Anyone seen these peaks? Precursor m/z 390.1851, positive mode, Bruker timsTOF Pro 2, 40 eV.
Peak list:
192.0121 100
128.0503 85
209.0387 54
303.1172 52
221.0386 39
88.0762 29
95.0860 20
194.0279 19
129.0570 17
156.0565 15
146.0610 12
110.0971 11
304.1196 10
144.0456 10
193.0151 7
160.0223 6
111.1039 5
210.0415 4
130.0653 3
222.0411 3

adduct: [M+H]+
candidate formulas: C20H24F5NO (0.0 ppm), C20H27N3O3S (+1.3 ppm), C20H27F4NS (-5.7 ppm); 89 CHNOPSFCl formulas within 10 ppm
formula: C20H27N3O3S
fragments: 303.1172 C16H19N2O2S+; 192.0121 C9H6NO2S+; 128.0503 C9H6N+
smiles: O=S(=O)(NCC1(N2CCOCC2)CCCCC1)c1cccc2cnccc12
